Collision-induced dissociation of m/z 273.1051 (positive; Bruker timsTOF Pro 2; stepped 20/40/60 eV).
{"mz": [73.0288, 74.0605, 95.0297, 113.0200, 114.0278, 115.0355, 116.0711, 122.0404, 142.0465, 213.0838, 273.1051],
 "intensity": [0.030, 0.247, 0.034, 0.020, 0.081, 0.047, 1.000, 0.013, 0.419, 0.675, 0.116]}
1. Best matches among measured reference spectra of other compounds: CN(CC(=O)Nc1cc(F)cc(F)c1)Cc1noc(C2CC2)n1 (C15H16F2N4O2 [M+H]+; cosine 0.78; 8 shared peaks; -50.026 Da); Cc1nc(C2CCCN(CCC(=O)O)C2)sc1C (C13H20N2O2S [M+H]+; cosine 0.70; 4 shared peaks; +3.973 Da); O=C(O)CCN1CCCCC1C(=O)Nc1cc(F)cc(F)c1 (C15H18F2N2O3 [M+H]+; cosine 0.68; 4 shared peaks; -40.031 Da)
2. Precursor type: [M+H]+
3. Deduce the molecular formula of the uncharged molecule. C12H14F2N2O3
4. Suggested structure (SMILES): CN(CCC(=O)O)CC(=O)Nc1cc(F)cc(F)c1
